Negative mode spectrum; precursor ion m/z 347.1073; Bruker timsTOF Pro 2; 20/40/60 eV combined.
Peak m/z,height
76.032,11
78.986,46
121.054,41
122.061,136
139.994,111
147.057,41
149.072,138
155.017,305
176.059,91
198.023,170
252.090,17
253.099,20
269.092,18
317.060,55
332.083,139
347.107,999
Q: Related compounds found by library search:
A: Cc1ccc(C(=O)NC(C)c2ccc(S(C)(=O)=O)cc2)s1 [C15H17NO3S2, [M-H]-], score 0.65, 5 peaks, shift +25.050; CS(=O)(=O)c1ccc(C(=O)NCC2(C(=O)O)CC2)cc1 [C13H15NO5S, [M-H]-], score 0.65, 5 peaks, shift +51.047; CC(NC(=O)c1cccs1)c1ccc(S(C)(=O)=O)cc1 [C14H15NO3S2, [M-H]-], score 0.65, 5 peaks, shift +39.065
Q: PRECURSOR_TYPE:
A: [M-H]-
Q: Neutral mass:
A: 348.1144
Q: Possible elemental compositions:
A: C17H20N2O4S (+0.6 ppm), C18H21FN2S2 (+4.5 ppm), C18H21O5P (+5.5 ppm), C21H12N6 (+6.4 ppm); 90 CHNOPSFCl formulas within 10 ppm
Q: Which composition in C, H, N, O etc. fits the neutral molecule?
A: C17H20N2O4S
Q: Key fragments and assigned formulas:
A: 332.083 C16H16N2O4S-, 198.023 C8H8NO3S-, 155.017 C7H7O2S-, 149.072 C8H9N2O-, 122.061 C7H8NO-
Q: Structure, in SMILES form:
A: COc1c(C)cnc(CNC(=O)c2ccc(S(C)(=O)=O)cc2)c1C
